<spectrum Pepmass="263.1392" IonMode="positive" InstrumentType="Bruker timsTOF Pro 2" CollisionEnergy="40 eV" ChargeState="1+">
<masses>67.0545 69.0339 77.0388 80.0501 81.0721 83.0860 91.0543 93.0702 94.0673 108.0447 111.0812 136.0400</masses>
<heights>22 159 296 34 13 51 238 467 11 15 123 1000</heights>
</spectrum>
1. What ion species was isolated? [M+H-CH3OH]+
2. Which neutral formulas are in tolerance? C15H22N2O4 (+0.6 ppm), C8H22N8O2S (-1.7 ppm), C8H19FN8O3 (+5.9 ppm), C13H21F3N2O2 (+8.9 ppm); 21 CHNOPSFCl formulas within 10 ppm
3. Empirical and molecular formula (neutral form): C15H22N2O4
4. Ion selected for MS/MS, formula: C14H19N2O3+
5. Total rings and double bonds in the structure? 6
6. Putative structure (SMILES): COC(=O)C(CNC(=O)c1cc(C2CC2)on1)CC(C)C
7. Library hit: methyl 2-{[(5-cyclopropyl-1,2-oxazol-3-yl)formamido]methyl}-4-methylpentanoate
